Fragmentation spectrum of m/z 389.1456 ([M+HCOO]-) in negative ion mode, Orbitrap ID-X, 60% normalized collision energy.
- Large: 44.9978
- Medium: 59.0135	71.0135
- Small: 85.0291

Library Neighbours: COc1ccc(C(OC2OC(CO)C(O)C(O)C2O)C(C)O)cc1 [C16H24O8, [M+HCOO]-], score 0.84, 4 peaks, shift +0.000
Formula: C16H24O8
Fragments: 85.0291 C4H5O2-, 71.0135 C3H3O2-, 59.0135 C2H3O2-, 44.9978 CHO2-
Rdbe: 5
Class: Organic oxygen compounds > Organooxygen compounds > Carbohydrates and carbohydrate conjugates
Name: (-)-erythro-Anethole glycol 2-glucoside
Smiles: COc1ccc(C(O)C(C)OC2OC(CO)C(O)C(O)C2O)cc1
